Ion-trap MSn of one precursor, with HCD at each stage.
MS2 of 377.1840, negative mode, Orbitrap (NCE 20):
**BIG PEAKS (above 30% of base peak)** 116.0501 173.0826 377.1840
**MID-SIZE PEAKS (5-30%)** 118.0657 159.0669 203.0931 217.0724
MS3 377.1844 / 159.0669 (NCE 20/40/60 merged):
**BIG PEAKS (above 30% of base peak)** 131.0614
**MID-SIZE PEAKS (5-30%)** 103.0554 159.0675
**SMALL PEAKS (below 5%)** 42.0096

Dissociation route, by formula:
C19H21N8O-, minus C11H14N4O gives C8H7N4-
Adduct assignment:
[M-H]-
What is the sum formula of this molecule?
C19H22N8O
Compound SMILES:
Cc1ccc(-c2nnn(CC(=O)NC3CCCN(c4cccnn4)C3)n2)cc1
